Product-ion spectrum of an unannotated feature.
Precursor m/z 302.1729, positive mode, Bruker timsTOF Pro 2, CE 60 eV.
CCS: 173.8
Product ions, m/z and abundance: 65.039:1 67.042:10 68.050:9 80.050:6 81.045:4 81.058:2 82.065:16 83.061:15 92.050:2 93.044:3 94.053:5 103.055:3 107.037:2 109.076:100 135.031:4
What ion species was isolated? [M+H]+. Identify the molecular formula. C14H19N7O. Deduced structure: CC(NC(=O)Nc1nn(C(C)C)cc1C#N)c1cnn(C)c1.
